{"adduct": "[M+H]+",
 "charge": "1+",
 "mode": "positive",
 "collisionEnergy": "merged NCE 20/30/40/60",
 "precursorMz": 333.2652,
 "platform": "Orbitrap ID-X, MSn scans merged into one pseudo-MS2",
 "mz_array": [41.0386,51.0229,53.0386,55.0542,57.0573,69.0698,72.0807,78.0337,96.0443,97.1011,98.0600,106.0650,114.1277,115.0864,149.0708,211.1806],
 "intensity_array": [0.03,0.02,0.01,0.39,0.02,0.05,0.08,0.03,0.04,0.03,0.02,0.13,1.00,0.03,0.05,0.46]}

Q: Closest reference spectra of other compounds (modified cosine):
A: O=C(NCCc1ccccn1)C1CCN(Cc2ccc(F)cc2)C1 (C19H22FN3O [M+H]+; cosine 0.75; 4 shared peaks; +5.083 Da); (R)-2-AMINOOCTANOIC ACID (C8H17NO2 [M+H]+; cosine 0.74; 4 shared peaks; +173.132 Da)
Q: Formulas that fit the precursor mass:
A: C19H32N4O (+0.9 ppm), C16H33FN4O2 (-2.5 ppm), C18H37ClN2O (-4.6 ppm); 6 CHNOPSFCl formulas within 5 ppm
Q: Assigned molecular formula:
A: C19H32N4O
Q: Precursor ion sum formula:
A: C19H33N4O+
Q: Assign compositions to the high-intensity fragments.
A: 211.1806 C12H23N2O+, 149.0708 C8H9N2O+, 114.1277 C7H16N+, 106.0650 C7H8N+, 96.0443 C5H6NO+, 72.0807 C4H10N+, 69.0698 C5H9+, 55.0542 C4H7+
Q: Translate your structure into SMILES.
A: CC1CC(C)CN(C(C)(C)CNC(=O)NCCc2ccccn2)C1
